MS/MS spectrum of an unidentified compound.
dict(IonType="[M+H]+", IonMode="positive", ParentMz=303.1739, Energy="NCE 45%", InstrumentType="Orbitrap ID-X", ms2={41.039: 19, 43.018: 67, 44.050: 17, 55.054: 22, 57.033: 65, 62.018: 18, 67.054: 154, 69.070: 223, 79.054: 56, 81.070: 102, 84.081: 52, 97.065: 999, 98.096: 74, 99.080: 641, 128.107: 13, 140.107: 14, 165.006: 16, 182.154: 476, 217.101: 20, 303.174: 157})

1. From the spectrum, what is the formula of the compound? C14H26N2O3S
2. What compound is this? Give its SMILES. C1CC(CN2CCC(NS(=O)(=O)C3CC3)CC2)CCO1
3. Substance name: N-{1-[(oxan-4-yl)methyl]piperidin-4-yl}cyclopropanesulfonamide
